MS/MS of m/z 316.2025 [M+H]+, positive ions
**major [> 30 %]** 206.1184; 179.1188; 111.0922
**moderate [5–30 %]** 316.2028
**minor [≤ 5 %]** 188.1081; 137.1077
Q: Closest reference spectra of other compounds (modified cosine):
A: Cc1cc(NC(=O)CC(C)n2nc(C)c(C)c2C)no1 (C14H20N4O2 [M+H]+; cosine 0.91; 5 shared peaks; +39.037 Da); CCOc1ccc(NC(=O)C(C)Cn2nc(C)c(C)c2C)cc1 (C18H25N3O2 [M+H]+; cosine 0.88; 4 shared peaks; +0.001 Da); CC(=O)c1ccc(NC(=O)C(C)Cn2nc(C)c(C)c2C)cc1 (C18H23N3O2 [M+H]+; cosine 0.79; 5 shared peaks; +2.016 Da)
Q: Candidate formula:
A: C18H25N3O2
Q: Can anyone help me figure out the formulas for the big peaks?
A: 206.1184 C12H16NO2+; 179.1188 C10H15N2O+; 111.0922 C6H11N2+
Q: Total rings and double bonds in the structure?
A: 8
Q: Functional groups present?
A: amide; benzene ring; pyrazole
Q: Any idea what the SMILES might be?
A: CCOc1ccc(NC(=O)CC(C)n2nc(C)c(C)c2C)cc1
Q: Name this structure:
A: N-(4-ethoxyphenyl)-3-(3,4,5-trimethyl-1H-pyrazol-1-yl)butanamide
Q: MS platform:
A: Bruker timsTOF Pro 2
Q: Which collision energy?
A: 20 eV
Q: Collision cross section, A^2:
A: 185.0
